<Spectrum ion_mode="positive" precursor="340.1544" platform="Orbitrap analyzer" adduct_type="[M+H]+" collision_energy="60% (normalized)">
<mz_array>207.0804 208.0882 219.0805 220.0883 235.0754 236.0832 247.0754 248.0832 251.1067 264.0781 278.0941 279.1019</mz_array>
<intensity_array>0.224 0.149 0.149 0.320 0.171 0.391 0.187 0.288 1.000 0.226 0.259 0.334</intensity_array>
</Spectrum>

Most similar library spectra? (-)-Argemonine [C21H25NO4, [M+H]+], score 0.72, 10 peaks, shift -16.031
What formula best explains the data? C20H21NO4
Major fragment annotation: 279.1019 C18H15O3+, 251.1067 C17H15O2+, 248.0832 C17H12O2+, 236.0832 C16H12O2+, 220.0883 C16H12O+
Compound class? Aporphines
What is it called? L-dicentrine
Identify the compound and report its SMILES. COc1cc2c(cc1OC)-c1c3c(cc4c1C(C2)N(C)CC4)OCO3
Reported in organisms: Stephania pierrei, Stephania abyssinica, Ocotea leucoxylon and others
